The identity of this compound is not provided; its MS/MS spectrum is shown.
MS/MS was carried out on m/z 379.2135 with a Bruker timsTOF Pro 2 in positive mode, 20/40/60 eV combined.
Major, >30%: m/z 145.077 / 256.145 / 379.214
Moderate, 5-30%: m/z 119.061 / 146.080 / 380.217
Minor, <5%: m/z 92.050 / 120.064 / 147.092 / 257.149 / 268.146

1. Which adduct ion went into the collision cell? [M+H]+
2. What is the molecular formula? C22H26N4O2
3. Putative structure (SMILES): COc1ccccc1NC(=O)C1CCN(Cc2cn3cc(C)ccc3n2)CC1
